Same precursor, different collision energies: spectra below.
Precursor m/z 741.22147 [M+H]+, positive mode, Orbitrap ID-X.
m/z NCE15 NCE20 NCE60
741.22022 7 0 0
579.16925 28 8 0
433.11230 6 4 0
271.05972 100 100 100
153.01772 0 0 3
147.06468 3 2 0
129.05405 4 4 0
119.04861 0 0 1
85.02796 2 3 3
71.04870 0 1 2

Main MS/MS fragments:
579.16925 C27H31O14+, 271.05972 C15H11O5+
Suggest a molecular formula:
C33H40O19
Putative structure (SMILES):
CC1OC(OC2C(Oc3cc(O)c4c(=O)cc(-c5ccc(O)cc5)oc4c3)OC(COC3OC(CO)C(O)C(O)C3O)C(O)C2O)C(O)C(O)C1O
